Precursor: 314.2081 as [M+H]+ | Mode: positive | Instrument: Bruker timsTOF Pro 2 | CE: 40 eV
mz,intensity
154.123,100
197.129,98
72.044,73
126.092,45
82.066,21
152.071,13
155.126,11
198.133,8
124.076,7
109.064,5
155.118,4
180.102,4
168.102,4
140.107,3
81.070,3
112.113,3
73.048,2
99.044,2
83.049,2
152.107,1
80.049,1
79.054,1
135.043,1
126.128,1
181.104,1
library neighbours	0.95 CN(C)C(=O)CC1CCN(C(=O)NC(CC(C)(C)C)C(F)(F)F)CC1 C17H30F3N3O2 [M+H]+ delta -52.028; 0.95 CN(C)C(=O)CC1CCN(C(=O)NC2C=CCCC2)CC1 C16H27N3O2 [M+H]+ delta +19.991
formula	C15H27N3O4
fragments	197.129 C10H17N2O2+; 154.123 C9H16NO+; 72.044 C3H6NO+
smiles	CN(C)C(=O)CC1CCN(C(=O)NCC2COCCO2)CC1
name	4-[(dimethylcarbamoyl)methyl]-N-[(1,4-dioxan-2-yl)methyl]piperidine-1-carboxamide
